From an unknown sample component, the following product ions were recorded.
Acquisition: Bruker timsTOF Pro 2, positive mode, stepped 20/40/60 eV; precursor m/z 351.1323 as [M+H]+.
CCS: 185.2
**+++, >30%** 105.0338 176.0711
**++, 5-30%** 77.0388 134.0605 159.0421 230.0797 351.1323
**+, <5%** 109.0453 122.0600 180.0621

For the [M+H]+ case the neutral comes to 351.1323 - 1.0073 = 350.1250 Da.
Mass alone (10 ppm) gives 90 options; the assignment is C18H17F3N2O2, error +2.3 ppm, RDBE 10.
With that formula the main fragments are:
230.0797 C11H11F3NO+, loss of C7H7NO
176.0711 C10H10NO2+, loss of C8H8F3N
159.0421 C8H6F3+, loss of C10H12N2O2
134.0605 C8H8NO+, loss of C10H10F3NO
105.0338 C7H5O+, loss of C11H13F3N2O; benzoyl
77.0388 C6H5+, loss of C12H13F3N2O2; phenyl
Annotated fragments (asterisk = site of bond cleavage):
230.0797 *CCC(=O)NCc1cccc(C(F)(F)F)c1
176.0711 *C(=O)CCNC(=O)c1ccccc1
159.0421 *Cc1cccc(C(F)(F)F)c1
134.0605 *CNC(=O)c1ccccc1
Structure: O=C(CCNC(=O)c1ccccc1)NCc1cccc(C(F)(F)F)c1 (C18H17F3N2O2).
